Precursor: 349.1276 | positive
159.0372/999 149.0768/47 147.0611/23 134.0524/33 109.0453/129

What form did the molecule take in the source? [M+H]+. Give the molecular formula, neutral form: C17H15F3N4O. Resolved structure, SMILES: Cc1ccc(F)cc1C1(c2noc(-c3cc(C(F)F)n(C)n3)n2)CC1. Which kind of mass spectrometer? Bruker timsTOF Pro 2. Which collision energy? 40 eV. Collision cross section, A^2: 178.4.
